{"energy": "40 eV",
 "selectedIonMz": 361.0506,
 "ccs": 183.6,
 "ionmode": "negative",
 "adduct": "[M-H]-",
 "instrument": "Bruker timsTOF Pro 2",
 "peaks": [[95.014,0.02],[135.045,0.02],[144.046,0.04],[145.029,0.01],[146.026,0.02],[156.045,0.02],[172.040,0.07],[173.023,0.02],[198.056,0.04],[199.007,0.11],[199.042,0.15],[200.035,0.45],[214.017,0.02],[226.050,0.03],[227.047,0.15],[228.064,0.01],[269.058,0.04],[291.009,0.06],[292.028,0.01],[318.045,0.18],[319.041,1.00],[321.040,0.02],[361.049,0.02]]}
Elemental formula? C16H14N2O6S
Structural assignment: O=C1COc2ccc(NS(=O)(=O)c3ccc4c(c3)OCCO4)cc2N1
